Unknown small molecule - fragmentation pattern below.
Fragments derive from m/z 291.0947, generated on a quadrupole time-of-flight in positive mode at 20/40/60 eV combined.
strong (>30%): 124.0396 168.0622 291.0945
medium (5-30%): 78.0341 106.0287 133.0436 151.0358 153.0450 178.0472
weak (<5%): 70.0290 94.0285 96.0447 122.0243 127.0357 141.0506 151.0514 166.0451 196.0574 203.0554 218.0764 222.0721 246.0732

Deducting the [M+H]+ adduct from the precursor gives 291.0947 - 1.0073 = 290.0874 Da.
Entry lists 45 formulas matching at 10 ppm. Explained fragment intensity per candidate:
C10H18N4O2S2 +1.1 ppm, 88%
C12H13F3N2O3 -1.4 ppm, 82%
C15H12F2N2O2 +2.5 ppm, 91%
C9H14N4O7 +4.0 ppm, 86%
C10H15FN4O3S +8.7 ppm, 81%
Top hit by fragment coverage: C15H12F2N2O2 [+2.5 ppm, RDBE 10]
Sub-formulas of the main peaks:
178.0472 C10H6F2N+, loss of C5H7NO2
168.0622 C9H8F2N+, loss of C6H5NO2
151.0358 C9H5F2+, loss of C6H8N2O2
133.0436 C9H6F+, loss of C6H7FN2O2
124.0396 C6H6NO2+, loss of C9H7F2N
122.0243 C6H4NO2+, loss of C9H9F2N
106.0287 C6H4NO+, loss of C9H9F2NO
78.0341 C5H4N+, loss of C10H9F2NO2
70.0290 C3H4NO+, loss of C12H9F2NO
Interpreted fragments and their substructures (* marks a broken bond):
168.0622 *N1CCc2c(F)ccc(F)c2C1
151.0358 *CCc1c(F)ccc(F)c1C*
124.0396 *C(=O)c1ccc(O)nc1
122.0243 *C(=O)c1ccc(O)nc1
Note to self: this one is O=C(c1ccc(O)nc1)N1CCc2c(F)ccc(F)c2C1, C15H12F2N2O2.
